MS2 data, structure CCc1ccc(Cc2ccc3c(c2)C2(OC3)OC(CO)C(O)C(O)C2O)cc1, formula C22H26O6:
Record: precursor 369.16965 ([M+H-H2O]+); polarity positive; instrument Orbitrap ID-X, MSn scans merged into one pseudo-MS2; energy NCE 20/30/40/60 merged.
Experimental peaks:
65.03854|197,78.04640|224 [C6H6+]
91.05407|614 [C7H7+],103.05423|179 [C8H7+]
104.06205|236 [C8H8+],117.06959|169 [C9H9+]
119.08523|999 [C9H11+],165.06962|339 [C13H9+]
179.08535|177 [C14H11+],180.09314|183 [C14H12+]
237.12695|753 [C17H17O+],263.14209|127 [C19H19O+]
291.13757|127 [C20H19O2+]
